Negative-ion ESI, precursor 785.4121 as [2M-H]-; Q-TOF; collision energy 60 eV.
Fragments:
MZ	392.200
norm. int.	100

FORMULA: C20H31N3O3S
PRECURSOR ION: C40H61N6O6S2-
